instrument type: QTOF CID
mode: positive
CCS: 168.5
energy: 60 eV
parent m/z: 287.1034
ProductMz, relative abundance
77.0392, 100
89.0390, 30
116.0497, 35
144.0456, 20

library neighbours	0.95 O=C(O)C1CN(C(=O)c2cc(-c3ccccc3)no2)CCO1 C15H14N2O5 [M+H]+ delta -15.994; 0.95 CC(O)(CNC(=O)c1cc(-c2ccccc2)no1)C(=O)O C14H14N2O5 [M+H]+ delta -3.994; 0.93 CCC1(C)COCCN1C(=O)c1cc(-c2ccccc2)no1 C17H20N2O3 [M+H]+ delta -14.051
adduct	[M+H]+
candidate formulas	C15H14N2O4 (+2.7 ppm), C13H11FN6O (-6.0 ppm), C6H13F3N8S (+8.8 ppm), C14H17F2O2P (+9.4 ppm); 40 CHNOPSFCl formulas within 10 ppm
formula	C15H14N2O4
smiles	O=C(O)C1CCN(C(=O)c2cc(-c3ccccc3)no2)C1
name	1-(3-phenyl-1,2-oxazole-5-carbonyl)pyrrolidine-3-carboxylic acid
